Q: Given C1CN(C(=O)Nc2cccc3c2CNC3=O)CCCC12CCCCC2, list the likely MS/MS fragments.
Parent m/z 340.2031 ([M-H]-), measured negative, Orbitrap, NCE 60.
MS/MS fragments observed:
{"mass_to_charge": [173.0349, 147.0557, 41.9981, 145.0401, 117.0452, 340.2022, 146.0241, 120.0449],
 "rel_int": [100, 17, 16, 12, 3, 3, 2, 2]}
